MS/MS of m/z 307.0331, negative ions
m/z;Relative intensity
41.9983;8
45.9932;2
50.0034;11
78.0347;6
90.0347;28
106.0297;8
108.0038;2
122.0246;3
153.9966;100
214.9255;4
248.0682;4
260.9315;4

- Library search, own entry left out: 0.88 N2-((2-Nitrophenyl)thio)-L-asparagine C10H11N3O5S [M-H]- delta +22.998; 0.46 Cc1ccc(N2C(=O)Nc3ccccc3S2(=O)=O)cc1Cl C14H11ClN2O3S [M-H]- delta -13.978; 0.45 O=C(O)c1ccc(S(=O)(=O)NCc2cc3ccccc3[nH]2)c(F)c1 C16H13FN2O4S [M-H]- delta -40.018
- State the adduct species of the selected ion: [M-H]-
- State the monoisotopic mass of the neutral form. 308.0402
- Identify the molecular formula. C12H12N4O2S2
- Predicted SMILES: C=CCn1c(CSc2ccccc2[N+](=O)[O-])n[nH]c1=S
- Instrument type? Orbitrap ID-X, MSn scans merged into one pseudo-MS2
- Which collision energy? stepped or merged NCE 15/20/40/60
